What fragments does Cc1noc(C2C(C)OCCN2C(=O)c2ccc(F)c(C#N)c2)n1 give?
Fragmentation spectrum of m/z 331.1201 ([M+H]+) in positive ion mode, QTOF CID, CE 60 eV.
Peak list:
strong (>30%): 100.019 [C7H2N+] 120.025 [C7H3FN+] 148.020 [C8H3FNO+] 148.031
medium (5-30%): 149.028
weak (<5%): 93.014 [C6H2F+] 99.011 138.035 [C7H5FNO+]
